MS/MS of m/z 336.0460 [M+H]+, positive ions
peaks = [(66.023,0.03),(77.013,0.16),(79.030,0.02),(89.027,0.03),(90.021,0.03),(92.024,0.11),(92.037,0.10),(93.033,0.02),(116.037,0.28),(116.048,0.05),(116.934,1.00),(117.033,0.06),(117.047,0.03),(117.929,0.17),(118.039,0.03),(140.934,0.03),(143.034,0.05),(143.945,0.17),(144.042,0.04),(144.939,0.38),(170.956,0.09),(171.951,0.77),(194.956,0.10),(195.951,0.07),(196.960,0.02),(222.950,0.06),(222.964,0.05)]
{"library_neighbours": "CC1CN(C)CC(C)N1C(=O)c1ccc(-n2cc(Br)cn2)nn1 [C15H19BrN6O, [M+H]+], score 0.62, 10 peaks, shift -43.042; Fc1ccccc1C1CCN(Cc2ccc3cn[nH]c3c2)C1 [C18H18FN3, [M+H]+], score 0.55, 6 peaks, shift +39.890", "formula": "C13H14BrN5O", "fragments": "222.964 C7H4BrN4+; 144.939 C3H2BrN2+; 143.034 C7H3N4+; 118.039 C6H4N3+; 92.024 C4H2N3+; 77.013 C4HN2+; 66.023 C3H2N2+", "smiles": "c1nn(-c2ccc(C(=O)NCCC3CC3)nn2)cc1Br", "name": "6-(4-bromo-1H-pyrazol-1-yl)-N-(2-cyclopropylethyl)pyridazine-3-carboxamide", "instrument": "Bruker timsTOF Pro 2", "collision_energy": "60 eV", "ccs": "174.1"}
